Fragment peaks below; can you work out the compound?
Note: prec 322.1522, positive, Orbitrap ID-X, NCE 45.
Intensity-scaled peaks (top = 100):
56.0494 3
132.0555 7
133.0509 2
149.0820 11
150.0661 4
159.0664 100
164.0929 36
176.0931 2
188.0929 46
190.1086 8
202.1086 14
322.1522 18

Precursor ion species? [M+H]+. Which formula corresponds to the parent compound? C15H15N9. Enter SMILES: CN(c1ncnc2c1ncn2C)C1CN(c2nccnc2C#N)C1.
